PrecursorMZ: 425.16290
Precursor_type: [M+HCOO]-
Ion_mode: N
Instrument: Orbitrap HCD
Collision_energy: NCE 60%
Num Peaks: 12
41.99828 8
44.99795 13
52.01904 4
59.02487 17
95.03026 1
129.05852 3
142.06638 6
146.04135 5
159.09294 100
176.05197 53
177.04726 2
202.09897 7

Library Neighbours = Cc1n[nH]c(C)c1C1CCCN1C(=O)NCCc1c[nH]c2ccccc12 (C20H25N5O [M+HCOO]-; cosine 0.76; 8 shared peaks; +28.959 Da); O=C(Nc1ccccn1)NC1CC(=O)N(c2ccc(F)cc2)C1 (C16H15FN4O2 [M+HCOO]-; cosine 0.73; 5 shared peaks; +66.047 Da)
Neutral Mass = 380.1649
Candidate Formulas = C21H21FN4O2 (-0.4 ppm), C24H20N4O (+2.6 ppm), C18H22F2N4O3 (-3.4 ppm), C16H30ClN2O4P (+4.0 ppm), C13H28N6O3S2 (-4.6 ppm); 46 CHNOPSFCl formulas within 5 ppm
Formula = C21H21FN4O2
Diagnostic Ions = 41.99828 = cyanate
Smiles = O=C(NCCc1c[nH]c2ccccc12)NC1CC(=O)N(c2ccc(F)cc2)C1
